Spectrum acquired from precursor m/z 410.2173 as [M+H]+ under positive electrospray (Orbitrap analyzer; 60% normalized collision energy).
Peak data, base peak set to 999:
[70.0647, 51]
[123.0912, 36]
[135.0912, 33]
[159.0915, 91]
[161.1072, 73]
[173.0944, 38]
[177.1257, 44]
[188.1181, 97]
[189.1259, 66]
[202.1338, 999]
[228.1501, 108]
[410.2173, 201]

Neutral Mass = 409.2089
Fragments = 228.1501 C14H18N3+; 202.1338 C12H16N3+; 188.1181 C11H14N3+
Diagnostic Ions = 70.0647 = pyrrolinium (proline/pyrrolidine immonium)
Formula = C20H26F3N5O
Rdbe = 9
Smiles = O=C1C(N2CCN(c3nc(C4CC4)nc4c3CCC4)CC2)CCN1CC(F)(F)F
